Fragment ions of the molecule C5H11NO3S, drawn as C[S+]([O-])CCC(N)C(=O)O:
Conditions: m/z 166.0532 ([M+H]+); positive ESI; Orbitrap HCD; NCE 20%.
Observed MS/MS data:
# over 30%
56.049,74.023
# 5 to 30%
75.026,102.055,149.027,166.053
# up to 5%
74.060
